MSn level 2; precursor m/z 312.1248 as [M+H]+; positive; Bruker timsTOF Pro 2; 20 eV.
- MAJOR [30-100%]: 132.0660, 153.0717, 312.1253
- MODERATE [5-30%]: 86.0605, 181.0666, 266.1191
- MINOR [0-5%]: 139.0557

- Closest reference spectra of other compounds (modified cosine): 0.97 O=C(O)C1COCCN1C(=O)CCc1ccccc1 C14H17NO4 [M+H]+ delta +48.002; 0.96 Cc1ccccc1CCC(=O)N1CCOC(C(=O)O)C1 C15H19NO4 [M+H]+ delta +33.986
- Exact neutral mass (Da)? 311.1169
- Formulas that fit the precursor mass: C15H18FNO5 (+2.0 ppm), C16H14FN5O (-2.3 ppm), C13H15F2N5O2 (-6.0 ppm), C16H19F2NOS (+6.4 ppm), C6H17F4N7OS (+7.7 ppm); 38 CHNOPSFCl formulas within 10 ppm
- Give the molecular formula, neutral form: C15H18FNO5
- Peak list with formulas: 181.0666 C10H10FO2+; 153.0717 C9H10FO+; 132.0660 C5H10NO3+
- Assigned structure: COc1cccc(CCC(=O)N2CCOC(C(=O)O)C2)c1F
- Any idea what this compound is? 4-[3-(2-fluoro-3-methoxyphenyl)propanoyl]morpholine-2-carboxylic acid
